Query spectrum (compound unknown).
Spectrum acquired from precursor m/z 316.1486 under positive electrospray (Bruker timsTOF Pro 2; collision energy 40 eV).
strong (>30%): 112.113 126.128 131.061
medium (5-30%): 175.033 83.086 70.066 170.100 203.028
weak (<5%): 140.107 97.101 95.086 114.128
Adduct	[M+H]+
Formula	C17H21N3OS
Smiles	CC1CC(C)CN(C(=O)CSc2ncnc3ccccc23)C1
